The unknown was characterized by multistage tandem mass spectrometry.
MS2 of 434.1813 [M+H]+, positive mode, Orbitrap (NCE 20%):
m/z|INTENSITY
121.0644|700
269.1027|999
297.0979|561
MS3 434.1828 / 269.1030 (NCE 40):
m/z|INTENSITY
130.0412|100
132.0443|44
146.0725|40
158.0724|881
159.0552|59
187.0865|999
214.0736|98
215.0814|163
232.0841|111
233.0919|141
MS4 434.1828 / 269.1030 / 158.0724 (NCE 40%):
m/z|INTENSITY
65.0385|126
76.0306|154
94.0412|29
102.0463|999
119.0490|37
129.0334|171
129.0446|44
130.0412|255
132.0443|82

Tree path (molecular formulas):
C23H24N5O4+, minus C9H11NO2 gives C14H13N4O2+
1. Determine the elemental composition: C23H23N5O4
2. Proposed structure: CCOc1ccc(-c2cc3c(=O)n(CC(=O)NCc4cccc(OC)c4)ncn3n2)cc1
